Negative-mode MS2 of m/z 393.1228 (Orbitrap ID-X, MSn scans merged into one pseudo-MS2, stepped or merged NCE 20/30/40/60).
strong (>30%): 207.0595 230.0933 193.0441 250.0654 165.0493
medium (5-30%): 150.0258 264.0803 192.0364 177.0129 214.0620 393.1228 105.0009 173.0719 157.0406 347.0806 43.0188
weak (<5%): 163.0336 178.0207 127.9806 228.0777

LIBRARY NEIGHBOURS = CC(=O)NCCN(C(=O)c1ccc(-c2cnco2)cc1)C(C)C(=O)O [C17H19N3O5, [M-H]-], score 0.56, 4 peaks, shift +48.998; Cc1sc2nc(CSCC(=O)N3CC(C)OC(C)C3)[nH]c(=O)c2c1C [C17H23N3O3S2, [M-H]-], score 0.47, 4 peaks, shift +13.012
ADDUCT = [M-H]-
NEUTRAL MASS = 394.1311
FORMULA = C17H22N4O5S
PRECURSOR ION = C17H21N4O5S-
SMILES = CCOC(=O)CNC(=O)CSc1c(CC)cnc2c1c(=O)n(C)c(=O)n2C
